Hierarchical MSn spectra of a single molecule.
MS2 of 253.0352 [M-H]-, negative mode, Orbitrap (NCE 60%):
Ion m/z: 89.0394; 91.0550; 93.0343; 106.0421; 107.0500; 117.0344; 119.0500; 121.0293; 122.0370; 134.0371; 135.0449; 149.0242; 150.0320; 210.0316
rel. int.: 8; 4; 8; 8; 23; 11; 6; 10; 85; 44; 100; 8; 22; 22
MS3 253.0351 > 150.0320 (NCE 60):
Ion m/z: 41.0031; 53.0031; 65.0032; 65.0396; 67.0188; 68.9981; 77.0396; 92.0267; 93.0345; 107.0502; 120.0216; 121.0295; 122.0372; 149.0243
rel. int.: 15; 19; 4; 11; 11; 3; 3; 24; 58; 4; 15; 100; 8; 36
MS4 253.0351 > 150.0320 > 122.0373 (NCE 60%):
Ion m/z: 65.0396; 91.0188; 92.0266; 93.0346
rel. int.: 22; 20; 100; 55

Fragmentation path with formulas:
C11H9O7- -(C3H3O4)-> C8H6O3- -(CO)-> C7H6O2-
{"formula": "C11H10O7", "class": "Benzenoids > Benzene and substituted derivatives > Benzoic acids and derivatives", "smiles": "O=C(O)c1c(O)c(C)c(OC)c2c1C(O)OC2=O", "name": "(+/-)-strobide B"}
